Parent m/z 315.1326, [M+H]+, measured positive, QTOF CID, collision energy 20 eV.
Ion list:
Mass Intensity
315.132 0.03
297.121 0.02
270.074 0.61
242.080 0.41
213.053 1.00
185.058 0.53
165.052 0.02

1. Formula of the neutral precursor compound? C15H17F3N2O2
2. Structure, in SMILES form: CCNC(=O)CNC(=O)C1(c2cccc(C(F)(F)F)c2)CC1
